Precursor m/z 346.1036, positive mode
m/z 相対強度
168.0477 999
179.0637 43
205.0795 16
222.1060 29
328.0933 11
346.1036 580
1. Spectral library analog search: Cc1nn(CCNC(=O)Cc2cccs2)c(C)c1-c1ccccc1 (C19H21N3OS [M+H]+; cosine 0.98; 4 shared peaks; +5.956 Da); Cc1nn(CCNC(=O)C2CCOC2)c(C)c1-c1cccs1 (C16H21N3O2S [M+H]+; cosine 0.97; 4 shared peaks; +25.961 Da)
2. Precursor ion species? [M+H]+
3. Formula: C17H19N3OS2
4. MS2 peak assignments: 179.0637 C9H11N2S+; 168.0477 C8H10NOS+
5. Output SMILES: C(C(=O)NCCn1nc(C)c(-c2cccs2)c1C)c1ccsc1
6. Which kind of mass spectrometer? Orbitrap ID-X
7. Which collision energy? NCE 20
